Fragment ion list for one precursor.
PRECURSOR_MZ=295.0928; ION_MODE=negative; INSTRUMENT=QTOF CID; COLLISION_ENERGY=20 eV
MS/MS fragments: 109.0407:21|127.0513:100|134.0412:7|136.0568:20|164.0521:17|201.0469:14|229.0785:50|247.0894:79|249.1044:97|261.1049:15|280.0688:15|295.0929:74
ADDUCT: [M-H]-
FORMULA: C14H17FN2O2S
SMILES: CSCc1cc(F)ccc1CNC(=O)C1CCC(=O)N1
